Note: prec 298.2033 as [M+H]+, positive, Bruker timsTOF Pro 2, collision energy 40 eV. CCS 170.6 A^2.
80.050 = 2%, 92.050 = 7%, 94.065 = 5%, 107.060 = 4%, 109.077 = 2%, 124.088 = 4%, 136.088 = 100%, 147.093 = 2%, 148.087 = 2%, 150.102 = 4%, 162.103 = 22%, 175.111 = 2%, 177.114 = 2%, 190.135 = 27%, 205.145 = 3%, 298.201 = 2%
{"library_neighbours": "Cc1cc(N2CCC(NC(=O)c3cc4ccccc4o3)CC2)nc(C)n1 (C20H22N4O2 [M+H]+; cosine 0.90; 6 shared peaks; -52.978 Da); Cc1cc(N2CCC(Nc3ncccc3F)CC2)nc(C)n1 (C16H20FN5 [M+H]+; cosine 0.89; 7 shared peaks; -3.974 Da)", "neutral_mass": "297.1953", "candidate_formulas": "C14H24FN5O (-1.6 ppm), C17H23N5 (+2.3 ppm), C12H29FN3O2P (-7.1 ppm), C14H29F2NOS (+7.5 ppm); 12 CHNOPSFCl formulas within 10 ppm", "formula": "C17H23N5", "fragments": "190.135 C11H16N3+, 162.103 C9H12N3+, 136.088 C7H10N3+", "smiles": "c1(N2CCC(NCc3cccnc3)CC2)cc(CC)ncn1"}
